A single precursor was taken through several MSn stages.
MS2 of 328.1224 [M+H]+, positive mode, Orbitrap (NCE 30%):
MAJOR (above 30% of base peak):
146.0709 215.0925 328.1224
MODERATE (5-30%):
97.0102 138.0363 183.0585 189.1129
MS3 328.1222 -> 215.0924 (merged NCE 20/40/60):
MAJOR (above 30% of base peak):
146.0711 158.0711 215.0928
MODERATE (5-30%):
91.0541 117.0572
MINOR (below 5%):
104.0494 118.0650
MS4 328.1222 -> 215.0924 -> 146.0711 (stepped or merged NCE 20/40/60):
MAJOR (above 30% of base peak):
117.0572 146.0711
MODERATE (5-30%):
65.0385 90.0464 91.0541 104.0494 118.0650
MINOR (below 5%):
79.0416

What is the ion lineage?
C16H18N5OS+ -(C5H7NS)-> C11H11N4O+ -(C3H3NO)-> C8H8N3+
Give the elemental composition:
C16H17N5OS
Structure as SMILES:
O=C(NCCn1cc(-c2ccncc2)cn1)NCc1cccs1
